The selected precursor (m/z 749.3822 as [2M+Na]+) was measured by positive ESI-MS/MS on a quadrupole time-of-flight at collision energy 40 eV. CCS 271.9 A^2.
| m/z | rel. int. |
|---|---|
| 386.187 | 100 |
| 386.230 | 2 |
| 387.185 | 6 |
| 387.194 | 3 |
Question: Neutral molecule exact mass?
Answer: 363.1980
Question: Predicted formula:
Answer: C19H29N3O2S
